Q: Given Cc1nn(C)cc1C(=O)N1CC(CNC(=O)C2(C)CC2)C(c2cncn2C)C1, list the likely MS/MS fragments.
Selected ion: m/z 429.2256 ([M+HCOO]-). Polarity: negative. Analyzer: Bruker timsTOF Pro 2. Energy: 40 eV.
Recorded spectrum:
HIGH:
98.0603 138.0663 244.1450 284.1513
MID:
383.2157 384.2231
LOW:
232.1440 272.1497
